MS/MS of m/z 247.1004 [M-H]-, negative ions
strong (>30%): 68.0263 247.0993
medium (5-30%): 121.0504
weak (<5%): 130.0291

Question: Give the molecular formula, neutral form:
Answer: C12H13FN4O
Question: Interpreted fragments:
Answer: 130.0291 C8H4NO-; 121.0504 C5H5N4-; 68.0263 C2H2N3-
Question: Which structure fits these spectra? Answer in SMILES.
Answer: CC(C(=O)NCc1ccccc1F)n1cncn1
Question: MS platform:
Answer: Bruker timsTOF Pro 2
Question: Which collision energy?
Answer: 20 eV
Question: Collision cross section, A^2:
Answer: 155.1
